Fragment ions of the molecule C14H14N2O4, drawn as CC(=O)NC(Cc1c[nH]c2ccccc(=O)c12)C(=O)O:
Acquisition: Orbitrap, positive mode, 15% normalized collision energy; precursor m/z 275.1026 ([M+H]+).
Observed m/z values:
229.0976 100 C13H13N2O2+
275.1032 39 C14H15N2O4+
187.0868 39 C11H11N2O+
233.0925 17 C12H13N2O3+
215.0819 17 C12H11N2O2+
257.0924 16 C14H13N2O3+
169.0763 9 C11H9N2+
